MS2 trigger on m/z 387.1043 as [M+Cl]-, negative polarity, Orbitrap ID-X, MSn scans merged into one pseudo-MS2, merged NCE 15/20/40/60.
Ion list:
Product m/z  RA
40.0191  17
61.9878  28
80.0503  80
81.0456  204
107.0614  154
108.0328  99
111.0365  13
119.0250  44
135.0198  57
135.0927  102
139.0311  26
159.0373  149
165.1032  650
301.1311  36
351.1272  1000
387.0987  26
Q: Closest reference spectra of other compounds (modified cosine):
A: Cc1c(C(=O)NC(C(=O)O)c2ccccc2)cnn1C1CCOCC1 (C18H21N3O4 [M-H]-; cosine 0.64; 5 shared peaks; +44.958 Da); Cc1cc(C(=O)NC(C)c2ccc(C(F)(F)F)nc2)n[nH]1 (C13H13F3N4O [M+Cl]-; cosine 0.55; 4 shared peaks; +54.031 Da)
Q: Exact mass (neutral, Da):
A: 352.1347
Q: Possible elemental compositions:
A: C16H18F2N4O3 (+0.6 ppm), C9H18F2N10OS (-1.4 ppm), C11H16N10O4 (-2.0 ppm), C13H24F4O4S (+5.0 ppm); 40 CHNOPSFCl formulas within 5 ppm
Q: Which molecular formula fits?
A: C16H18F2N4O3
Q: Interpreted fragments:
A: 351.1272 C16H17F2N4O3-; 165.1032 C9H13N2O-; 159.0373 C6H5F2N2O-; 135.0927 C8H11N2-; 135.0198 C6H3N2O2-; 107.0614 C6H7N2-; 81.0456 C4H5N2-; 80.0503 C5H6N-
Q: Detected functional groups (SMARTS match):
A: amide; pyridine; pyrazole
Q: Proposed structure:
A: Cc1c(C(=O)Nc2ccc(OC(F)F)nc2)cnn1C1CCOCC1
